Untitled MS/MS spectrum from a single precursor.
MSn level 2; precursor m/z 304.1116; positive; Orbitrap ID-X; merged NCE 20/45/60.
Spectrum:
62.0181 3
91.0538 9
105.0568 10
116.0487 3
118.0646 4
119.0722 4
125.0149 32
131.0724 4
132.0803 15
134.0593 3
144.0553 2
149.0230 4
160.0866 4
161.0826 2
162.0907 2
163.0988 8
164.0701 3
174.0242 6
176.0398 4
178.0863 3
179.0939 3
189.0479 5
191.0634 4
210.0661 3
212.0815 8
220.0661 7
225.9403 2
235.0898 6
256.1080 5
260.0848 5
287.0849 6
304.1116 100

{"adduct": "[M+H]+", "formula": "C15H17N3O2S", "groups": "aniline nitrogen; thioether; benzene ring; morpholine; pyrimidine", "smiles": "CSc1nccc(Oc2ccc(N3CCOCC3)cc2)n1"}
